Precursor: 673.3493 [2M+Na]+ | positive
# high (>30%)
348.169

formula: C19H23N3O2
precursor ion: C38H46N6NaO4+
fragments: 348.169 C19H23N3NaO2+
rdbe: 10
instrument: Bruker timsTOF Pro 2
collision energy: 20 eV
ccs: 276.9
